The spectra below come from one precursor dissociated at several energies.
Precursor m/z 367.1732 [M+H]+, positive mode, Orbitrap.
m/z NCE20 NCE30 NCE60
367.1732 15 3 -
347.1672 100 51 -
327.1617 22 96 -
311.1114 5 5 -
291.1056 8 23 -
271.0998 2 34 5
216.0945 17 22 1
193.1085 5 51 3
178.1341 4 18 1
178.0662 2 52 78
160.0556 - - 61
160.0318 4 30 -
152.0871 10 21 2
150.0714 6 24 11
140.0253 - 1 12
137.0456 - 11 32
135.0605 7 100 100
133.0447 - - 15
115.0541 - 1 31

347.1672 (C18H21F2N4O+) is most intense at low collision energy but is overtaken by 135.0605 (C9H8F+) at high collision energy.
1. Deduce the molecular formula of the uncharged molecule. C18H21F3N4O
2. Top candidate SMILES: N1(C(=O)Nc2cnn(CC(C)C)c2C(F)F)CCc2cc(F)ccc2C1
